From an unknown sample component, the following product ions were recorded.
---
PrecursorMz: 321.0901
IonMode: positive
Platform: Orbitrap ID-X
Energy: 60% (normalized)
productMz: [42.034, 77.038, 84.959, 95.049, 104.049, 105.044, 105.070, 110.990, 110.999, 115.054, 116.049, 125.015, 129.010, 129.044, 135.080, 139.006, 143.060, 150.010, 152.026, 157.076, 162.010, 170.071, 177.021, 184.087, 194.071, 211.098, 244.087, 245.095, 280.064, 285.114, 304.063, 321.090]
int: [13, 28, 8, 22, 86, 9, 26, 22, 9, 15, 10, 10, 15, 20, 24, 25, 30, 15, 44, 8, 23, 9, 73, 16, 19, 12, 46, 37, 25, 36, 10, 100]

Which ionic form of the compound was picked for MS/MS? [M+H]+
Determine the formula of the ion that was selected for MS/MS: C18H14ClN4+
Note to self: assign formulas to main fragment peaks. 304.063 C18H11ClN3+; 285.114 C18H13N4+; 211.098 C12H11N4+; 194.071 C12H8N3+; 77.038 C6H5+
What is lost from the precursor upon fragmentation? H3N (ammonia) to 304.063; ClH (hydrogen chloride) to 285.114
Is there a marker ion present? 125.015 = chlorobenzyl; 77.038 = phenyl
Neutral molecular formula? C18H13ClN4
Number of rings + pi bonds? 14
Identify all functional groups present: benzene ring, pyrazole, aryl chloride
SMILES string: Cc1nnc(-c2ccc(Cl)cc2)c2cn(-c3ccccc3)nc12
